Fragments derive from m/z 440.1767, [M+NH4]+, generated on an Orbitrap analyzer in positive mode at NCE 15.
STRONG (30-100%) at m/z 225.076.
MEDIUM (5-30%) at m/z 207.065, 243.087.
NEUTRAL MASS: 422.1424
CANDIDATE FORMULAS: C21H27ClN2O3S (-0.5 ppm), C17H26O12 (+1.1 ppm), C22H22F4N2S (-2.6 ppm), C20H16F2N8O (+3.2 ppm), C17H20F2N8OS (-4.8 ppm); 105 CHNOPSFCl formulas within 5 ppm
FORMULA: C17H26O12
FRAGMENTS: 243.087 C11H15O6+, 225.076 C11H13O5+, 207.065 C11H11O4+
CLASS: Prenol lipids / Terpene glycosides
NP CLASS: Terpenoids / Monoterpenoids
NAME: Lamiide
SMILES: OC1C(CO)OC(OC2OC=C(C(=O)OC)C3(O)CC(O)C(C)(O)C23)C(O)C1O
REPORTED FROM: Phyla dulcis, Phlomis linearis and others
